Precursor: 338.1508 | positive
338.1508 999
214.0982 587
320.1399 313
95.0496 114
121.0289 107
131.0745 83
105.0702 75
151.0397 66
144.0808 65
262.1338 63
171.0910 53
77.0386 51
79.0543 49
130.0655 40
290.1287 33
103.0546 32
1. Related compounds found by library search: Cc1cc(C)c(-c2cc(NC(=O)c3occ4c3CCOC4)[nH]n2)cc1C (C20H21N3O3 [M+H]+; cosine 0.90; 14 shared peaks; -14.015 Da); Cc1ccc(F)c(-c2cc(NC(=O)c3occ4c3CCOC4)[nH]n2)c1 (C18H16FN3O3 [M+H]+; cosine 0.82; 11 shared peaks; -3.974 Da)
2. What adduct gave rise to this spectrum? [M+H]+
3. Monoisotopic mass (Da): 337.1426
4. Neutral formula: C19H19N3O3
5. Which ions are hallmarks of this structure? 77.0386 = phenyl
6. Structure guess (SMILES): Cc1cc(C)cc(-c2cc(NC(=O)c3occ4c3CCOC4)[nH]n2)c1
7. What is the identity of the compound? N-[3-(3,5-dimethylphenyl)-1H-pyrazol-5-yl]-4H,6H,7H-furo[3,4-c]pyran-1-carboxamide
8. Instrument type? Bruker timsTOF Pro 2
9. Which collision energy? 20/40/60 eV combined
10. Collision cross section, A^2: 190.3
